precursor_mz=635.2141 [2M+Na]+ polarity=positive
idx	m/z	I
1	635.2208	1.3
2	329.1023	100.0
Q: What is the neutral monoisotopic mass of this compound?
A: 306.1128
Q: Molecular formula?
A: C14H15FN4O3
Q: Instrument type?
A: Bruker timsTOF Pro 2
Q: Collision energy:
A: stepped 20/40/60 eV
Q: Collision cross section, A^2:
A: 263.1
